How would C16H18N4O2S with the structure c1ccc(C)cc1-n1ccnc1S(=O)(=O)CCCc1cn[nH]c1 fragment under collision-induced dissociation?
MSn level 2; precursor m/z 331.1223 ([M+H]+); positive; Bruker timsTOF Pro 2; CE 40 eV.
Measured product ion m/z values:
81.045 / 59
82.065 / 2
107.050 / 3
109.076 / 14
117.058 / 7
118.065 / 10
119.073 / 6
130.065 / 4
132.081 / 4
146.061 / 41
150.038 / 3
159.092 / 100
162.025 / 7
162.038 / 4
171.092 / 2
176.040 / 2
177.049 / 26
205.044 / 18
CCS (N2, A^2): 170.8
